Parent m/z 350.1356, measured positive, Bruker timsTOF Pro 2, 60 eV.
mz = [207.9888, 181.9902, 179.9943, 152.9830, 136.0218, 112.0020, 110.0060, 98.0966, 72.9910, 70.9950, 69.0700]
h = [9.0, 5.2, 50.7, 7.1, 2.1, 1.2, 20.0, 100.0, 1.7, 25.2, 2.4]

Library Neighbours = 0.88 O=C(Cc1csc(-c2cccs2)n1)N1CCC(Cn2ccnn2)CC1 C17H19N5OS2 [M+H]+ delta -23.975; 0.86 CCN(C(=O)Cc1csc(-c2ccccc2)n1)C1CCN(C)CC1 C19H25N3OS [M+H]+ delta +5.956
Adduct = [M+H]+
Candidate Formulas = C17H23N3OS2 (+0.2 ppm), C19H24ClNOS (+4.6 ppm), C16H28ClNOS2 (-5.0 ppm), C11H19F4N3O5 (+6.4 ppm), C9H24FN5O4S2 (+8.4 ppm); 72 CHNOPSFCl formulas within 10 ppm
Formula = C17H23N3OS2
Fragments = 207.9888 C9H6NOS2+; 179.9943 C8H6NS2+; 110.0060 C5H4NS+; 98.0966 C6H12N+
Rdbe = 8
Groups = amide; tertiary amine; piperidine; thiophene; thiazole
Smiles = CN(C)CC1CCN(C(=O)Cc2csc(-c3cccs3)n2)CC1
